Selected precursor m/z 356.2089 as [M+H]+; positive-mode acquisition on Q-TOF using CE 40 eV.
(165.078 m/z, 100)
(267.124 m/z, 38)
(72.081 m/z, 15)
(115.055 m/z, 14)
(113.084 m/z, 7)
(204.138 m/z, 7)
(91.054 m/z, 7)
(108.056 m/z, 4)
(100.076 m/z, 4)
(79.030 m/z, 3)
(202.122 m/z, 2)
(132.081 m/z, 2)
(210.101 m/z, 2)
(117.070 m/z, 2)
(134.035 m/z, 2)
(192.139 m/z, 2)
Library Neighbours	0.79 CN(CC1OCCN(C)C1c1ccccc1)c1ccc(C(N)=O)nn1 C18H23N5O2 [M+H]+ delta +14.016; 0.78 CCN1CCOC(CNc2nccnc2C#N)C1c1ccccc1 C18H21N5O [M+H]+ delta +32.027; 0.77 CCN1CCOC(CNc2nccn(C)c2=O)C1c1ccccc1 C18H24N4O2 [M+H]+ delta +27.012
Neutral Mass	355.2008
Candidate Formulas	C10H27FN9O2P (+1.9 ppm), C19H25N5O2 (+2.2 ppm), C11H29N7O4S (+4.1 ppm), C14H31FN3O4P (-5.6 ppm), C18H29NO6 (+6.0 ppm); 33 CHNOPSFCl formulas within 10 ppm
Formula	C19H25N5O2
Fragments	267.124 C15H15N4O+; 204.138 C13H18NO+; 165.078 C7H9N4O+; 115.055 C9H7+; 108.056 C5H6N3+; 100.076 C5H10NO+; 91.054 C7H7+; 72.081 C4H10N+
Groups	amide, tertiary amine, benzene ring, morpholine
Smiles	CCN1CCOC(CNc2ccc(C(=O)NC)nn2)C1c1ccccc1
